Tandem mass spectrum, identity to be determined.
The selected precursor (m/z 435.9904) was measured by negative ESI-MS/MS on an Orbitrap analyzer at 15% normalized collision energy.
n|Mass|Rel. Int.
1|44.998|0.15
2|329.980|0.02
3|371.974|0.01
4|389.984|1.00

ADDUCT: [M+HCOO]-
NEUTRAL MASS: 390.9911
FRAGMENTS: 389.984 C14H17BrNO3S2-
NEUTRAL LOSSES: CH2O2 (formic acid from the adduct) to 389.984
FORMULA: C14H18BrNO3S2
SMILES: COc1ccc(Br)c(C(=O)NCC2(O)CSCCSC2)c1
NAME: 2-Bromo-N-[(6-hydroxy-1,4-dithiepan-6-yl)methyl]-5-methoxybenzamide
